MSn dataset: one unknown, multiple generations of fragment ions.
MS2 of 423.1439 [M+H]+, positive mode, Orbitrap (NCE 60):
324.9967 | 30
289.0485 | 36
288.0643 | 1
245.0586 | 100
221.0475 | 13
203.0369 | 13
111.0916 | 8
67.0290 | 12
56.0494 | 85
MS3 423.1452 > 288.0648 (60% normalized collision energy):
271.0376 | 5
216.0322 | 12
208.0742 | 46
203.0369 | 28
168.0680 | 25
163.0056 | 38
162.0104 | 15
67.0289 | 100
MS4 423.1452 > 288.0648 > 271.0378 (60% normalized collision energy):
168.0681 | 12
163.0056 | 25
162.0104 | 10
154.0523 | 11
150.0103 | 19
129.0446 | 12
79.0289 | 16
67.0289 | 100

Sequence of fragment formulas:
C20H20ClN8O+ -(C7H9N3)-> C13H11ClN5O+ -(H3N)-> C13H8ClN4O+
Formula: C20H19ClN8O. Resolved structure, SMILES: Cc1nn(C)c(C)c1C=NNC(=O)c1nc2nc(-c3ccc(Cl)cc3)cc(C)n2n1.
